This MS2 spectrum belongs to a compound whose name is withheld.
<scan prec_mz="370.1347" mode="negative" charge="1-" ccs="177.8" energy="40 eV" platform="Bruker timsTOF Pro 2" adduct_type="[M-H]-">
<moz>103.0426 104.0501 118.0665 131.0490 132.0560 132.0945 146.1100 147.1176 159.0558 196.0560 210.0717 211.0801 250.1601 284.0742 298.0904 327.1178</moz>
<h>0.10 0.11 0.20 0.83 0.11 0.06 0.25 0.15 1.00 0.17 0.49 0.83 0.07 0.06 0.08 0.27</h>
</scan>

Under [M-H]-, neutral M equals 370.1347 + 1.0073 = 371.1420 Da.
Accurate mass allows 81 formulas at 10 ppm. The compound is C18H21N5O2S (+1.0 ppm, 11 rings plus double bonds).
Explaining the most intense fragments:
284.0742 C16H14NO2S-, loss of C2H6N4
211.0801 C11H15O2S-, loss of C7H5N5
147.1176 C11H15-, loss of C7H5N5O2S
146.1100 C11H14-, loss of C7H6N5O2S
132.0945 C10H12-, loss of C8H8N5O2S
Substructures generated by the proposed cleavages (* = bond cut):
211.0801 *S(=O)(=O)c1c(C)c(C)c(C)c(C)c1C
147.1176 *c1c(C)c(C)c(C)c(C)c1C
146.1100 *c1c(C)c(C)c(C)c(C)c1C
So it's Cc1c(C)c(C)c(S(=O)(=O)Nc2cccc(-c3nnn[nH]3)c2)c(C)c1C, which fits C18H21N5O2S.
